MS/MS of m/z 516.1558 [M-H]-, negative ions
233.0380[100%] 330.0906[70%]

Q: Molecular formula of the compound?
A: C23H27N5O7S
Q: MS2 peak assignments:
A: 330.0906 C16H16N3O3S-; 233.0380 C11H9N2O2S-
Q: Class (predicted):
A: Carboxylic acids and derivatives / Amino acids, peptides, and analogues
Q: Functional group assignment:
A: carboxylic acid, amide, lactam, imide, urea, thioether, benzene ring
Q: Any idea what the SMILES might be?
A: CC1(C)SC2C(NC(=O)C(NC(=O)N3CCN(CC)C(=O)C3=O)c3ccccc3)C(=O)N2C1C(=O)O
Q: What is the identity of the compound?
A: piperacillin
Q: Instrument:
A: Orbitrap ID-X
Q: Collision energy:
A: 15% (normalized)
